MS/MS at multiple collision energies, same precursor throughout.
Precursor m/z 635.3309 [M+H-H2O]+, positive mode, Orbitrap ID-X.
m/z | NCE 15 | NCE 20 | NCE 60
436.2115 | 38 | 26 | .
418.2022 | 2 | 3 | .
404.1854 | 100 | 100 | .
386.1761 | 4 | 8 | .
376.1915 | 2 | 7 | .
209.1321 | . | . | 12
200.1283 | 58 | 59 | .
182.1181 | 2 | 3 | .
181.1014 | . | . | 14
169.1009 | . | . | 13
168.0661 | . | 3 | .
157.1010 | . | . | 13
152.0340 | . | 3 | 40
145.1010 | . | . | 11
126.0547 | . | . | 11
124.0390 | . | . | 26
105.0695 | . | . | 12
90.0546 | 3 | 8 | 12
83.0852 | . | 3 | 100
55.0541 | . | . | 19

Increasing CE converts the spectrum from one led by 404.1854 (C25H26NO4+) to one led by 83.0852 (C6H11+).
1. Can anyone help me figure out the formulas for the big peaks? 436.2115 C26H30NO5+, 404.1854 C25H26NO4+, 200.1283 C10H18NO3+, 126.0547 C6H8NO2+, 124.0390 C6H6NO2+, 90.0546 C3H8NO2+, 83.0852 C6H11+, 55.0541 C4H7+
2. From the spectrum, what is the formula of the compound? C36H48N2O9
3. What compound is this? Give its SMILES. COC1C=CC=CC=CCC(OC(=O)C(C)NC(=O)C2CCCCC2)C(C)C(O)C(C)=CCCC2=C(O)C(=O)C=C(NC(=O)C1)C2=O
4. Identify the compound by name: Hydroxymycotrienin A
